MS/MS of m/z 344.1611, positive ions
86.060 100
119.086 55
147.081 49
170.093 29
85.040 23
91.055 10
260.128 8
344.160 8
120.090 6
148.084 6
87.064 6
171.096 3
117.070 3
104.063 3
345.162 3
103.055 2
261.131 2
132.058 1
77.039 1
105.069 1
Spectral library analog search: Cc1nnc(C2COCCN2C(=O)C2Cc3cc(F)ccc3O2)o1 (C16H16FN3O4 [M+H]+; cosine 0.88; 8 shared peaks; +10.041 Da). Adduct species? [M+H]+. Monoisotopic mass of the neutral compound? 343.1532. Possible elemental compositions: C18H21N3O4 (+1.8 ppm), C14H25F3NO3P (+4.1 ppm), C18H21F4NO (-6.1 ppm), C17H24F2NO2P (+7.4 ppm), C15H25N3O4S (-8.0 ppm); 50 CHNOPSFCl formulas within 10 ppm. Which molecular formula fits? C18H21N3O4. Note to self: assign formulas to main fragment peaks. 147.081 C10H11O+, 119.086 C9H11+, 86.060 C4H8NO+. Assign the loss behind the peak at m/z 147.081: C8H11N3O3. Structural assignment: Cc1nnc(C2COCCN2C(=O)C2Cc3cc(C)c(C)cc3O2)o1. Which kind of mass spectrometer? Bruker timsTOF Pro 2. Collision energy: 20/40/60 eV combined. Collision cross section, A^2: 177.8.
